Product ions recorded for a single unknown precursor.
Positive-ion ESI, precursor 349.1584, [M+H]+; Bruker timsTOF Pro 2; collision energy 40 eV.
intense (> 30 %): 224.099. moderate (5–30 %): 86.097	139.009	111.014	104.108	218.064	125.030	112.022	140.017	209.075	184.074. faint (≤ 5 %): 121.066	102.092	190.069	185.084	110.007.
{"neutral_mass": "348.1508", "precursor_ion": "C18H25N2O3S+", "fragments": "224.099 C11H16N2OS+, 139.009 C6H5NOS+, 86.097 C5H12N+", "formula": "C18H24N2O3S", "rdbe": "8", "groups": "amide, alcohol, benzene ring, thiazole", "smiles": "CCN(C(=O)Cc1csc(COc2ccc(C)cc2)n1)C(C)CO"}
